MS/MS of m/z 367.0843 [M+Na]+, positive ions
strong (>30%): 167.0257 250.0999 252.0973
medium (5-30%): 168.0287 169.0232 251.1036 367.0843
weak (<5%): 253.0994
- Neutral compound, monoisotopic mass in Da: 344.0961
- Formula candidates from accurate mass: C15H21ClN2O3S (-3.1 ppm), C13H12N8O4 (-8.9 ppm), C15H15F3N2O4 (-9.6 ppm); 94 CHNOPSFCl formulas within 10 ppm
- What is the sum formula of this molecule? C15H21ClN2O3S
- Main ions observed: 250.0999 C14H17ClNO+; 167.0257 C9H8ClO+
- Substructure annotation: amide, sulfonamide, benzene ring, pyrrolidine, aryl chloride
- Assigned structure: CNS(=O)(=O)CC1CCCN1C(=O)c1cc(C)c(C)cc1Cl
- Instrument: Bruker timsTOF Pro 2
- Collision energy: 40 eV
- CCS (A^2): 185.1
